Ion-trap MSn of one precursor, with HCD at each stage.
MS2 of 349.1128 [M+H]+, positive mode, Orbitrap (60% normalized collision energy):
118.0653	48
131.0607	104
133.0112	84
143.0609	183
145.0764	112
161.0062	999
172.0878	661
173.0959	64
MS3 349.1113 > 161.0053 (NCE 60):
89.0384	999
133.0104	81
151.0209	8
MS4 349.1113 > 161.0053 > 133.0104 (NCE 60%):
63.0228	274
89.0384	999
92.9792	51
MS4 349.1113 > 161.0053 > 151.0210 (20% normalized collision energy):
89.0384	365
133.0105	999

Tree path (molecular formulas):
C19H17N4OS+ -(C10H12N4)-> C9H5OS+ -(CO)-> C8H5S+
Q: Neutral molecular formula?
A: C19H16N4OS
Q: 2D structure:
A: Cn1cc(-c2ccc(CNC(=O)c3cc4ccccc4s3)cn2)cn1
